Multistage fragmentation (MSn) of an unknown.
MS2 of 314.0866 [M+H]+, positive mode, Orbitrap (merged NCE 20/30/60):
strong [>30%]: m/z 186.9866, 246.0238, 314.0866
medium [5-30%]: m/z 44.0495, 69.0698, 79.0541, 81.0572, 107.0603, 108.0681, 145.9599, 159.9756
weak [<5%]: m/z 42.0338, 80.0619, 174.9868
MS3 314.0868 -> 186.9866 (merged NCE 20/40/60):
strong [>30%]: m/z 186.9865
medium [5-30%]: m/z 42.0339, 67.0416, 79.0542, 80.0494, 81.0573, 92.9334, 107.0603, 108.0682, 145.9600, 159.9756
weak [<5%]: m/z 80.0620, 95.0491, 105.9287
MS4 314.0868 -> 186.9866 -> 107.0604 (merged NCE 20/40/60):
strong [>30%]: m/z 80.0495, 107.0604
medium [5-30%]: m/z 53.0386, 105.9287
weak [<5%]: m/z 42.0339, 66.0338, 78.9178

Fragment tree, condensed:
C13H21BrN3O+ -(C7H13NO)-> C6H8BrN2+ -(BrH)-> C6H7N2+
Q: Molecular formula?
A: C13H20BrN3O
Q: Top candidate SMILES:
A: Cc1nn(CC(=O)N(C)C2CCCC2)c(C)c1Br
